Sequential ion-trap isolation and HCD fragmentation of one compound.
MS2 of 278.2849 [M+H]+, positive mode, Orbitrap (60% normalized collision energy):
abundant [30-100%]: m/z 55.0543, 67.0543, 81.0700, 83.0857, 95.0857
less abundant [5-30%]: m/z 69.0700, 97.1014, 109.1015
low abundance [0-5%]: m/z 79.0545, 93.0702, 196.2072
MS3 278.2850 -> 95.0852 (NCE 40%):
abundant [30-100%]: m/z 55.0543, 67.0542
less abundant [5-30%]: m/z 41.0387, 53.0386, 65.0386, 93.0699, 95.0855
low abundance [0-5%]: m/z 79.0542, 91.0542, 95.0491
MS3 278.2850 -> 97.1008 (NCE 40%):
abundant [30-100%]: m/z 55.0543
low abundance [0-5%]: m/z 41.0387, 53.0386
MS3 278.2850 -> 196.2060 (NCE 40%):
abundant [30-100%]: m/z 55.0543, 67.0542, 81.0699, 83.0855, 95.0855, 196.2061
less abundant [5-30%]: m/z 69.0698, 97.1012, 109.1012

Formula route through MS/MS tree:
C19H36N+ -(C12H25N)-> C7H11+
C19H36N+ -(C12H23N)-> C7H13+
C19H36N+ -(C6H10)-> C13H26N+
Which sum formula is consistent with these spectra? C19H35N. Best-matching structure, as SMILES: C1CCC(C(CC2CCCCN2)C2CCCCC2)CC1. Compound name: Perhexiline.
